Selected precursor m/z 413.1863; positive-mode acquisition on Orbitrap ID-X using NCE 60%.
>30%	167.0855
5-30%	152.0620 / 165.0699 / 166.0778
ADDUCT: [M+H]+
NEUTRAL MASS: 412.1787
CANDIDATE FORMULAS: C26H24N2O3 (+0.8 ppm), C16H25FN8O2S (-3.6 ppm), C21H33ClN2S2 (+4.0 ppm), C17H31Cl2FN4O2 (-4.3 ppm), C16H22F6N6 (-4.8 ppm); 64 CHNOPSFCl formulas within 5 ppm
FORMULA: C26H24N2O3
FRAGMENTS: 167.0855 C13H11+, 166.0778 C13H10+, 165.0699 C13H9+, 152.0620 C12H8+
GROUPS: lactone; urea; benzene ring; piperidine
SMILES: O=C1OC2(CCN(C(=O)NC(c3ccccc3)c3ccccc3)CC2)c2ccccc21
